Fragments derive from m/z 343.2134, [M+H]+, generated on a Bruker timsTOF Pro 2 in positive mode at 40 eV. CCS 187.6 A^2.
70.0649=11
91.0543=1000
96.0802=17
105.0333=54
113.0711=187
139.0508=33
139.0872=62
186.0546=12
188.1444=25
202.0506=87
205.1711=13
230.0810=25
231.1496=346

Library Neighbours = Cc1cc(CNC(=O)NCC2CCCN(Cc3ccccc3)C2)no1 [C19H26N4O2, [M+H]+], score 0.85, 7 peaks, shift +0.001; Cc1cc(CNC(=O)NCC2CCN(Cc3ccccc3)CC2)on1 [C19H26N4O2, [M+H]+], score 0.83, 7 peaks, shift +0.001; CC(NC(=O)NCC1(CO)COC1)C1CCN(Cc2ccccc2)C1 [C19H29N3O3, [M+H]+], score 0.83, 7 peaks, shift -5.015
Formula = C19H26N4O2
Smiles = Cc1nc(NC(=O)NCC2CCN(Cc3ccccc3)CC2)oc1C
